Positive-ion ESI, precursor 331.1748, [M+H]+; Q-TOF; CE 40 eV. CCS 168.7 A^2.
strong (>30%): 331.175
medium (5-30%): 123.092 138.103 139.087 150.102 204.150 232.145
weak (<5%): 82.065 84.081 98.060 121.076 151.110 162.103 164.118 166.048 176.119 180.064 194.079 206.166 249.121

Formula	C15H21F3N4O
Smiles	Cc1nc(C)c(C)c(N2CCCC(C(=O)NCC(F)(F)F)C2)n1
